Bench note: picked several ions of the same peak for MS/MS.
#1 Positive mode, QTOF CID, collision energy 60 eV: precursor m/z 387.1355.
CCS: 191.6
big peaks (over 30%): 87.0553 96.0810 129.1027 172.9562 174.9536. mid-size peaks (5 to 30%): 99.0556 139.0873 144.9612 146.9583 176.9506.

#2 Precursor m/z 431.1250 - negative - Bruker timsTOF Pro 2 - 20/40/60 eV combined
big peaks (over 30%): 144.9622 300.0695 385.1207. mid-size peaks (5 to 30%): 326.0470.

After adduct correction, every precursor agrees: 386.1282 from 387.1355 as [M+H]+, 386.1268 from 431.1250 as [M+HCOO]-.
{"formula": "C17H24Cl2N4O2", "fragments": "from the [M+HCOO]- precursor, 385.1207 C17H23Cl2N4O2-, 326.0470 C14H14Cl2N3O2-, 300.0695 C13H16Cl2N3O-, 144.9622 C6H3Cl2-", "smiles": "CC(C)NC(=O)NCCN1CCC(NC(=O)c2cc(Cl)cc(Cl)c2)C1"}
